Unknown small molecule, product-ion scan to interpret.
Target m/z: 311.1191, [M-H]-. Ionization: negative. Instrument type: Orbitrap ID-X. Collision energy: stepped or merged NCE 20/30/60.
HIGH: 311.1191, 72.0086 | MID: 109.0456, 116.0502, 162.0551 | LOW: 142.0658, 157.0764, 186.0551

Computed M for [M-H]-: 311.1191 + 1.0073 = 312.1264
For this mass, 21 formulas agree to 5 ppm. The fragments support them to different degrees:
C8H15F3N8O2 -2.0 ppm, 83%
C13H20N4O3S +2.5 ppm, 78%
C18H17FN2O2 -3.3 ppm, 100%
C9H19F2N6O2P -3.7 ppm, 77%
Formula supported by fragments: C18H17FN2O2, -3.3 ppm, RDBE 11.
Product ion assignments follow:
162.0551 C9H8NO2-, loss of C9H8FN
157.0764 C10H9N2-, loss of C8H7FO2
142.0658 C10H8N-, loss of C8H8FNO2
116.0502 C8H6N-, loss of C10H10FNO2
109.0456 C7H6F-, loss of C11H10N2O2
72.0086 C2H2NO2-, loss of C16H14FN
On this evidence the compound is N-(2-fluorobenzyl)tryptophan (C18H17FN2O2), SMILES O=C(O)C(Cc1c[nH]c2ccccc12)NCc1ccccc1F.
